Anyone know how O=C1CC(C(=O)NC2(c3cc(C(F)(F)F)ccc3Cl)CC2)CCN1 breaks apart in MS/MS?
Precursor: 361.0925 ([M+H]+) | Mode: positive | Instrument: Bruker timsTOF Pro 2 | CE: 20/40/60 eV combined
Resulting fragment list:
mzs = np.array([98.0603,115.0545,126.0553,133.0452,164.0432,180.0621,181.0469,184.0494,199.0127,219.0184,236.0452,305.1102,344.0656,361.0934])
intensities = np.array([49,15,100,22,22,22,76,23,13,28,72,68,18,80])
label = ["C5H8NO+","C9H7+","C6H8NO2+","","C10H6F2+","C10H8F2N+","","C10H7F3+","","C10H7ClF3+","C10H10ClF3N+","C16H15F2N2O2+","C16H14ClF3NO2+","C16H17ClF3N2O2+"]
